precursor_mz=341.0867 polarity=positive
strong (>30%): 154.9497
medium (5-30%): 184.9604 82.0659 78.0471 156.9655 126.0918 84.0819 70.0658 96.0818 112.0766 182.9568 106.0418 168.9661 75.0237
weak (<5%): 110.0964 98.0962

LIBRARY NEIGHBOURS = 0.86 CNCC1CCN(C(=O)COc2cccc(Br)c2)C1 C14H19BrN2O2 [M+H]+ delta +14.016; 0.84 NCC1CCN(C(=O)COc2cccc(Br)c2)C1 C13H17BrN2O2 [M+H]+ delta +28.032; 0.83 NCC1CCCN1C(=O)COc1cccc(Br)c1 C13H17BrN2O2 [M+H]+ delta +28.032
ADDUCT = [M+H]+
FORMULA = C15H21BrN2O2
SMILES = Brc1ccc(OCC(=O)N2CCCC(CNC)C2)cc1
INSTRUMENT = Bruker timsTOF Pro 2
COLLISION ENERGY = 60 eV
CCS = 168.1
